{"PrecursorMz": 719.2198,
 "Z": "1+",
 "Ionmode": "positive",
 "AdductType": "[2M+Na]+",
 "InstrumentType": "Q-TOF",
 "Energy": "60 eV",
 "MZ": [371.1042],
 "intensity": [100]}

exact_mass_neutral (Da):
348.1144
Which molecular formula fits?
C17H20N2O4S
